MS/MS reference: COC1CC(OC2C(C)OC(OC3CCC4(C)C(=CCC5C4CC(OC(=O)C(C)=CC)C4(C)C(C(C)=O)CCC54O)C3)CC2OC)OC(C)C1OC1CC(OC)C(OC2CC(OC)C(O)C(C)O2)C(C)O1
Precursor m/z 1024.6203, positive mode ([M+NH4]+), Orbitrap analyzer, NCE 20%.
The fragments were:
# HIGH, over 30%
97.0646 [C6H9O+],145.0858 [C7H13O3+]
# MID, 5 to 30%
95.0489 [C6H7O+],113.0596 [C6H9O2+],161.0808 [C7H13O4+],295.2061,313.2166 [C21H29O2+]
# LOW, up to 5%
306.1923
